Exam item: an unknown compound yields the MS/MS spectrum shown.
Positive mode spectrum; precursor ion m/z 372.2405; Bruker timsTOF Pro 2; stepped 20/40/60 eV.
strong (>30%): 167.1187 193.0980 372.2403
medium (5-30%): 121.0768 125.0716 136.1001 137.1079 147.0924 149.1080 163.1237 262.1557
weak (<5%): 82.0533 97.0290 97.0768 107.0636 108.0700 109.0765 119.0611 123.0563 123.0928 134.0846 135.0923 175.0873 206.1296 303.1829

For [M+H]+ the neutral molecule weighs 372.2405 - 1.0073 = 371.2332.
Candidates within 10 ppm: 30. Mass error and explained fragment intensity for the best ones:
C17H30FN5O3 -0.1 ppm, 88%
C18H34N3O3P -1.5 ppm, 88%
C20H29N5O2 +3.0 ppm, 97%
C17H33N5O2S -6.1 ppm, 87%
Given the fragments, C20H29N5O2 is the most plausible formula (+3.0 ppm; RDBE 9).
How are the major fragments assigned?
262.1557 C14H20N3O2+, loss of C6H10N2
193.0980 C10H13N2O2+, loss of C10H17N3
167.1187 C9H15N2O+, loss of C11H15N3O
137.1079 C8H13N2+, loss of C12H17N3O2
121.0768 C7H9N2+, loss of C13H21N3O2
Thus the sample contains 4-{1-[(2R,3R)-2-(1-ethyl-1H-imidazol-2-yl)oxolane-3-carbonyl]pyrrolidin-2-yl}-1,3,5-trimethyl-1H-pyrazole (C20H29N5O2), drawn as CCn1ccnc1C1OCCC1C(=O)N1CCCC1c1c(C)nn(C)c1C.
The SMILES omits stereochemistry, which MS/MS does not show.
